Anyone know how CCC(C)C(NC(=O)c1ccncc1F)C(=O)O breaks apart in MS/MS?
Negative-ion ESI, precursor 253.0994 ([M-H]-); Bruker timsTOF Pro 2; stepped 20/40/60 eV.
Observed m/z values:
76.020 136 = C5H2N-
96.026 999 = C5H3FN-
132.033 237 = C7H4N2O-
189.102 80 = C11H13N2O-
189.106 21
253.099 81 = C12H14FN2O3-
